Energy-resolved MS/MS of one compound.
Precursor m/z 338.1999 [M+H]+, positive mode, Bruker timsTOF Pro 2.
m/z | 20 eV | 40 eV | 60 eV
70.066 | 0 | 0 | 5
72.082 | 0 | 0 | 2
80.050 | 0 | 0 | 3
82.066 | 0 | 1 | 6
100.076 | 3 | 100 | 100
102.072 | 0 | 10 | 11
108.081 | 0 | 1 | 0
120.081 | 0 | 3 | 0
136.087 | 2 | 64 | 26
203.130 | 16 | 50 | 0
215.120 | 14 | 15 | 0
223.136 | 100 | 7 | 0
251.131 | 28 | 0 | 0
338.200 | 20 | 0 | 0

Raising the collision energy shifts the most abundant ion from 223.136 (C11H16FN4+) to 100.076 (C5H10NO+).
- Which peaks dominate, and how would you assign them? 251.131 C12H16FN4O+; 223.136 C11H16FN4+; 215.120 C10H16FN2O2+; 203.130 C11H15N4+; 136.087 C7H10N3+; 102.072 C5H9FN+; 100.076 C5H10NO+
- Molecular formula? C16H24FN5O2
- Tentative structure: Cc1nnc(CN2CC(F)CC2C(=O)N2CCOCC2)n1C1CC1
